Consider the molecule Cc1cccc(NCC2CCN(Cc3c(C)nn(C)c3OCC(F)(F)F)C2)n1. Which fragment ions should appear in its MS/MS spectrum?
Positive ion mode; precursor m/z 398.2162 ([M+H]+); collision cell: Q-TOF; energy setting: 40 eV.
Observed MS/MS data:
m/z:123.0556, height:3
m/z:124.0634, height:16
m/z:207.0745, height:100
CCS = 186.0
